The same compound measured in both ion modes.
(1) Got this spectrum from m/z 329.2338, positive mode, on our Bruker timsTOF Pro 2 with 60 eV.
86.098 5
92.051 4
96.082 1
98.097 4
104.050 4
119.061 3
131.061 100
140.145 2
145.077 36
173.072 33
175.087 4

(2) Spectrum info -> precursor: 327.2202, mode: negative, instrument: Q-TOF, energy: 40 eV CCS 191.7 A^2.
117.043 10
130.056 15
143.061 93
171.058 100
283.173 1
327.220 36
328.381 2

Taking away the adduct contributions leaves 328.2265 from 329.2338 as [M+H]+, 328.2275 from 327.2202 as [M-H]-.
Formula	C19H28N4O
Fragments	from the [M-H]- precursor, 171.058 C10H7N2O-, 143.061 C9H7N2-, 130.056 C8H6N2-
Smiles	CC(C)N1CCCC(CNC(=O)CCc2nc3ccccc3[nH]2)C1
